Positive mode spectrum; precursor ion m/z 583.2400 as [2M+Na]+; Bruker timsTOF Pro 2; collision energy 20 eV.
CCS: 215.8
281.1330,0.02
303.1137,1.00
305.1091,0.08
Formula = C14H20N2O2S
Fragments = 303.1137 C14H20N2NaO2S+
